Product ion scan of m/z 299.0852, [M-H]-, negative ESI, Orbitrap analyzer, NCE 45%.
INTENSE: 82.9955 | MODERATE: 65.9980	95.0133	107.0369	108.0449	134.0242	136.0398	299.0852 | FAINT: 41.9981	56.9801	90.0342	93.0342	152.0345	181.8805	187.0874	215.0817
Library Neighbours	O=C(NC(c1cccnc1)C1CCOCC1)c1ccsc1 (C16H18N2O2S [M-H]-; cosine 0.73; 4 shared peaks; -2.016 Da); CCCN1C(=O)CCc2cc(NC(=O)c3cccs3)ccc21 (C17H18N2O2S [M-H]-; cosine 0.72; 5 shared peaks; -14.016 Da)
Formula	C16H16N2O2S
Fragments	215.0817 C12H11N2O2-; 82.9955 C4H3S-
